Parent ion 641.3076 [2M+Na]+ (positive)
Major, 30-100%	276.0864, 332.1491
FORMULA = C17H19N5O
FRAGMENTS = 332.1491 C17H19N5NaO+; 276.0864 C13H11N5NaO+
SMILES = Cc1nccc(C(=O)Nc2nc3ccccc3n2C(C)(C)C)n1
NAME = N-(1-tert-butyl-1H-1,3-benzodiazol-2-yl)-2-methylpyrimidine-4-carboxamide
INSTRUMENT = Bruker timsTOF Pro 2
COLLISION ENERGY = 40 eV
CCS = 267.5
